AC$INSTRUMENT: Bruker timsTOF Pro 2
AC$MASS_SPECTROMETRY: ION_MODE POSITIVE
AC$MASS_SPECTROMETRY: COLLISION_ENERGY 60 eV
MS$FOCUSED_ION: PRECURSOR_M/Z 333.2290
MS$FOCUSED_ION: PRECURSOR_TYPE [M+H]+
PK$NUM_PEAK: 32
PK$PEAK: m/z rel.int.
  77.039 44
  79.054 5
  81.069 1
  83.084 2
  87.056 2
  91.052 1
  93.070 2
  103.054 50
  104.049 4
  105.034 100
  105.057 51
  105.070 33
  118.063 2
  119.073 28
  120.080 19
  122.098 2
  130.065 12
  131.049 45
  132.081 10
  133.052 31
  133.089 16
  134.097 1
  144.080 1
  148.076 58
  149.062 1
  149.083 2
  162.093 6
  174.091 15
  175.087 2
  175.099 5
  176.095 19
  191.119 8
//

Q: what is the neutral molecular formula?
C18H28N4O2
Peak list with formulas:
148.076 C9H10NO+, 131.049 C9H7O+, 119.073 C8H9N+, 105.070 C8H9+, 105.057 C7H7N+, 105.034 C7H5O+, 103.054 C8H7+, 77.039 C6H5+
What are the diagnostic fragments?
105.034 = benzoyl, 77.039 = phenyl
Can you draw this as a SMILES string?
CC(N)c1ccc(C(=O)NCCNC(=O)NC2CCCCC2)cc1
